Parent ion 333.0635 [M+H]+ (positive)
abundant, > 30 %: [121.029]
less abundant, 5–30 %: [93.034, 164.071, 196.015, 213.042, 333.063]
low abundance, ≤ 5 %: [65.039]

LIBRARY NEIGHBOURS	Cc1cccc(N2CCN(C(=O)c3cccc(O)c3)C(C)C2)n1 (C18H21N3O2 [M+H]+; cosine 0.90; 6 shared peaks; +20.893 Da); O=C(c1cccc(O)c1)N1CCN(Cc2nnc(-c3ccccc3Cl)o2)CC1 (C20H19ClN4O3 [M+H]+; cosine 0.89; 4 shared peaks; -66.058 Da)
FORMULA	C12H11F3N4O2S
PRECURSOR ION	C12H12F3N4O2S+
SMILES	O=C(NCCNc1nnc(C(F)(F)F)s1)c1ccc(O)cc1
INSTRUMENT	Bruker timsTOF Pro 2
COLLISION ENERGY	20/40/60 eV combined
CCS	173.9
